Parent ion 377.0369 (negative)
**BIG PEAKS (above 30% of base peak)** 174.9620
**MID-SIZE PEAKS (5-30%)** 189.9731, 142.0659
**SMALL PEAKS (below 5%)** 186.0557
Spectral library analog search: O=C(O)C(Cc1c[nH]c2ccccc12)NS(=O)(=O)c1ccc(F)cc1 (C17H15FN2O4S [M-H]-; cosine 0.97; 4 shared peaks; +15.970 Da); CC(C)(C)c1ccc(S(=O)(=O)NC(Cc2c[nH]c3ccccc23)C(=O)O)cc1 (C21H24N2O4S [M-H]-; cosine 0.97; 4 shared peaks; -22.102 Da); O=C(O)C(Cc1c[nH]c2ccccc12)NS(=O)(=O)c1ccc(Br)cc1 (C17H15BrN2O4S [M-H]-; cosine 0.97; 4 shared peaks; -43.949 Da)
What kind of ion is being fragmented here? [M-H]-
Neutral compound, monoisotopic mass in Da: 378.0441
Possible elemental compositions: C17H15ClN2O4S (+0.2 ppm), C24H11O3P (-1.1 ppm), C16H17Cl2FO5 (+1.2 ppm); 101 CHNOPSFCl formulas within 5 ppm
Provide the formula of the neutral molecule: C17H15ClN2O4S
What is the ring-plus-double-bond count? 11
Best-matching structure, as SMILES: O=C(O)C(Cc1c[nH]c2ccccc12)NS(=O)(=O)c1ccc(Cl)cc1
MS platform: Orbitrap ID-X
Energy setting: NCE 30%
